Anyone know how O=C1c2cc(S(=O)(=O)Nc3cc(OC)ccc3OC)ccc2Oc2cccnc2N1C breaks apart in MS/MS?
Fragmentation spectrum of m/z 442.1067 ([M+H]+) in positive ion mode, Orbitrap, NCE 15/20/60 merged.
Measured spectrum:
    442.1081 | 3 C21H20N3O6S+
    226.0738 | 8
    168.0655 | 2
    153.0783 | 100 C8H11NO2+
    138.0548 | 73 C7H8NO2+
    110.0598 | 2 C6H8NO+
